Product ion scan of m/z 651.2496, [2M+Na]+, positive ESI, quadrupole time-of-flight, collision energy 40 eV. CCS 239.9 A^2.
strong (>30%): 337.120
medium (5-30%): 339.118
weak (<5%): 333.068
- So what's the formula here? C14H22N2O4S
